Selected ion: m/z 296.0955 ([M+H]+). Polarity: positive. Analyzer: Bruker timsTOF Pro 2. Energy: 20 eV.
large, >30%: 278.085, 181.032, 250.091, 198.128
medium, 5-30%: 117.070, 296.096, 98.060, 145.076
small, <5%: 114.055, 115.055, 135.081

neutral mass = 295.0878
precursor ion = C14H18NO4S+
fragments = 278.085 C14H16NO3S+, 250.091 C13H16NO2S+, 181.032 C9H9O2S+, 117.070 C9H9+, 98.060 C5H8NO+
neutral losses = H2O (water) to 278.085; CH2O2 (formic acid (or H2O + CO)) to 250.091
formula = C14H17NO4S
rdbe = 7
groups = carboxylic acid; sulfonamide; benzene ring; pyrrolidine
smiles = O=C(O)C1CCN(S(=O)(=O)c2ccc3c(c2)CCC3)C1
